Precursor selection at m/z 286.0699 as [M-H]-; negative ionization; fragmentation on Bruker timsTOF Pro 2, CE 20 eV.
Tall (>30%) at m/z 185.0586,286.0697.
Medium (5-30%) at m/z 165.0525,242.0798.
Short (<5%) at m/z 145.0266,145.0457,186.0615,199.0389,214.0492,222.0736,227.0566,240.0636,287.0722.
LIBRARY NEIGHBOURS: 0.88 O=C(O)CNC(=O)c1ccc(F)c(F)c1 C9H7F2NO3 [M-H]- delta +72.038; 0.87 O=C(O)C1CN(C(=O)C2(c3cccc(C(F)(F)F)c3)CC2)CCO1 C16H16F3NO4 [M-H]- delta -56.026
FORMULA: C13H12F3NO3
NAME: rac-(2R,3R)-1-methyl-5-oxo-2-[4-(trifluoromethyl)phenyl]pyrrolidine-3-carboxylic acid
SMILES: CN1C(=O)CC(C(=O)O)C1c1ccc(C(F)(F)F)cc1
